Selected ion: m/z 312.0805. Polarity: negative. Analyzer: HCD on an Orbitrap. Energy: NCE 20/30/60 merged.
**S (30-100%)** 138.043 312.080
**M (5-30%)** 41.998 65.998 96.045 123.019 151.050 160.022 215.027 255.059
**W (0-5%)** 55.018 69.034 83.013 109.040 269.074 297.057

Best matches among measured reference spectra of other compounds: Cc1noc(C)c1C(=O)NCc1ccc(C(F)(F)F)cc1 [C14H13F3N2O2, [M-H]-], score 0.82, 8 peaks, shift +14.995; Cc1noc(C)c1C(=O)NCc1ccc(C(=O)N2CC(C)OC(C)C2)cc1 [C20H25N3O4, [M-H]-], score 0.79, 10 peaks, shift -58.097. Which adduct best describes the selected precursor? [M-H]-. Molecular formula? C16H15N3O2S. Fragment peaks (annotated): 215.027 C11H7N2OS-, 138.043 C6H6N2O2-, 96.045 C5H6NO-. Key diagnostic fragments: 41.998 = cyanate. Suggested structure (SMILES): Cc1noc(C)c1C(=O)NCc1ccnc(-c2cccs2)c1.
